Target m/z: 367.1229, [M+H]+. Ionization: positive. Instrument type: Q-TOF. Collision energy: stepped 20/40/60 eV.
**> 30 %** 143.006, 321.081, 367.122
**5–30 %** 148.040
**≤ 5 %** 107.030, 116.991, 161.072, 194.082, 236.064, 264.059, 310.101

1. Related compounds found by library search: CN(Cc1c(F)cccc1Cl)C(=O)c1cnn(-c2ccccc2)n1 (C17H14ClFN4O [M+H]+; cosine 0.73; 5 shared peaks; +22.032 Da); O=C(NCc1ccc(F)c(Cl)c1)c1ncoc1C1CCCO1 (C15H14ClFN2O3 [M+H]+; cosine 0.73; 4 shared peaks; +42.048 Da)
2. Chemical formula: C18H20ClFN2O3
3. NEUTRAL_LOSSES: C2H6O (ethanol) to 321.081
4. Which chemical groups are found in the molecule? ester, amide, benzene ring, aryl fluoride, aryl chloride
5. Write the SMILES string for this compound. CCOC(=O)c1[nH]c(C)c(C(=O)N(C)Cc2c(F)cccc2Cl)c1C
